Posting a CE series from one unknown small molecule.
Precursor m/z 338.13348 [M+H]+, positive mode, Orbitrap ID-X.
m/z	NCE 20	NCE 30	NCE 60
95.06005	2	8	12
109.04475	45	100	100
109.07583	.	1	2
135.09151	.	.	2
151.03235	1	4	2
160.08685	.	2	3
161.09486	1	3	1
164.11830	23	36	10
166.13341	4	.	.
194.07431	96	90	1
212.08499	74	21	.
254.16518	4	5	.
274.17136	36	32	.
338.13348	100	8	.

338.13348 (C16H21FN3O2S+) dominates at low energy and 109.04475 (C7H6F+) at high energy.
Give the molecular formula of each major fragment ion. 212.08499 C9H14N3OS+; 194.07431 C9H12N3S+; 164.11830 C9H14N3+; 109.04475 C7H6F+; 95.06005 C5H7N2+
From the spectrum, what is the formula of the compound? C16H20FN3O2S
SMILES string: Cn1ccc(C2CCCN(S(=O)(=O)Cc3ccccc3F)C2)n1
